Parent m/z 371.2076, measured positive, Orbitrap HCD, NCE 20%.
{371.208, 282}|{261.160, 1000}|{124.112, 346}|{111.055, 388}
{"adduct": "[M+H]+", "formula": "C20H26N4O3", "smiles": "c1nc(OCC23CCCC2CN(C(=O)Cc2c(C)noc2C)C3)ncc1C"}
